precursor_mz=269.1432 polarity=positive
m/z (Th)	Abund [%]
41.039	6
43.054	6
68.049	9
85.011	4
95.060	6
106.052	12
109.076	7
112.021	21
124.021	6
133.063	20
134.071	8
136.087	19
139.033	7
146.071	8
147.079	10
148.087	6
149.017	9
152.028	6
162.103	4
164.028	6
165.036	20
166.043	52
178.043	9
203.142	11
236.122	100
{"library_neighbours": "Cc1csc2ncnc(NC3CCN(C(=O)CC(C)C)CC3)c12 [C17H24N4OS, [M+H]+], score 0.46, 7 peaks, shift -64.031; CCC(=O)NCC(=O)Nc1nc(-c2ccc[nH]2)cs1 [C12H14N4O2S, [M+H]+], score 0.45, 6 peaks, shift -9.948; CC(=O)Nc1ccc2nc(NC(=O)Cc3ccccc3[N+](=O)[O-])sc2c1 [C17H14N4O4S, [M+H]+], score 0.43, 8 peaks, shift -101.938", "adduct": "[M+H]+", "candidate_formulas": "C12H20N4OS (+0.5 ppm), C11H22ClFN2O2 (+2.0 ppm), C9H21FN4O2S (-3.7 ppm), C9H18F2N4O3 (+4.6 ppm), C7H15F3N8 (-4.7 ppm); 8 CHNOPSFCl formulas within 5 ppm", "formula": "C12H20N4OS", "groups": "pyrimidine", "name": "5-imino-4-[(3-methylbutyl)amino]-6H,7H,8H-5lambda6-thiopyrano[3,2-d]pyrimidin-5-one", "smiles": "C(CC(C)C)Nc1ncnc2c1S(=N)(=O)CCC2", "instrument": "Orbitrap ID-X", "collision_energy": "60% (normalized)"}
